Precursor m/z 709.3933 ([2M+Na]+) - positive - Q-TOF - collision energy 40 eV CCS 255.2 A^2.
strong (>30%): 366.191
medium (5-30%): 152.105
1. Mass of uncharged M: 343.2008
2. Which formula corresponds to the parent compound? C18H25N5O2
3. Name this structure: 3-[2-(hydroxymethyl)cyclohexyl]-1-{1-[3-(1H-1,2,4-triazol-1-yl)phenyl]ethyl}urea
4. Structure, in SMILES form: CC(NC(=O)NC1CCCCC1CO)c1cccc(-n2cncn2)c1
